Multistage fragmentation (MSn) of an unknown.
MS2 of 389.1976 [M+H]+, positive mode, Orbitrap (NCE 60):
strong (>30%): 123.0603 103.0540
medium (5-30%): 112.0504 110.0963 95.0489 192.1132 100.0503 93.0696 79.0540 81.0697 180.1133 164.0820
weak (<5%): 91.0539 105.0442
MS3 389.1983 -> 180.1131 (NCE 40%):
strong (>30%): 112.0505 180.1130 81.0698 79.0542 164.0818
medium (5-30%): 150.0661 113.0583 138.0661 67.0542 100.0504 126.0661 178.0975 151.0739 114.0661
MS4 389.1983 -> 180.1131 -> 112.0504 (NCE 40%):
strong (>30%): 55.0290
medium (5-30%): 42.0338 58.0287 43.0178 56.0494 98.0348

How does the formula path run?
C20H26FN4O3+ -(C11H12FNO2)-> C9H14N3O+ -(C5H8)-> C4H6N3O+
Suggest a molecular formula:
C20H25FN4O3
2D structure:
Cn1c(C2C(C3CC3)CCN2C(=O)COCCc2cccc(F)c2)n[nH]c1=O
